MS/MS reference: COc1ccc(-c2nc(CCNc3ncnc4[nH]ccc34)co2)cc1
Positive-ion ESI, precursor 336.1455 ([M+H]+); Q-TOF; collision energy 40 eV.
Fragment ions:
202.087	62	C12H12NO2+
174.092	38	C11H12NO+
147.068	22	C7H7N4+
135.044	12
134.061	100	C8H8NO+
121.065	7
118.040	6	C6H4N3+
69.034	14
CCS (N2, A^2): 179.1
